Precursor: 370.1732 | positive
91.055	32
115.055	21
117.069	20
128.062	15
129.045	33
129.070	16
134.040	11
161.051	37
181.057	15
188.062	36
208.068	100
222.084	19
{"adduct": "[M+H]+", "neutral_mass": "369.1653", "formula": "C21H21F2N3O", "precursor_ion": "C21H22F2N3O+", "smiles": "OCC1CN(c2nc(C(F)F)nc3ccccc23)CCC1c1ccccc1", "instrument": "Bruker timsTOF Pro 2", "collision_energy": "60 eV", "ccs": "185.9"}
